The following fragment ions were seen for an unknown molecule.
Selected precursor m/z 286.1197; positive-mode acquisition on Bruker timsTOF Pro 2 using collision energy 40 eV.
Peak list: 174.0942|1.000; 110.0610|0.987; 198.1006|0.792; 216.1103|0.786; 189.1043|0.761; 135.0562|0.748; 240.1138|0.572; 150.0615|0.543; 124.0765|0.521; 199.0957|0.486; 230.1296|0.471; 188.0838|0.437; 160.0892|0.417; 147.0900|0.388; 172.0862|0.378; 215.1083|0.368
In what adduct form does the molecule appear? [M+H]+. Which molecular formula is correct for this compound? C15H15N3O3. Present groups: furan. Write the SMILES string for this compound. Cc1cc(-c2noc(-c3noc4c3CCCC4)n2)c(C)o1. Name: 3-[3-(2,5-dimethylfuran-3-yl)-1,2,4-oxadiazol-5-yl]-4,5,6,7-tetrahydro-1,2-benzoxazole.
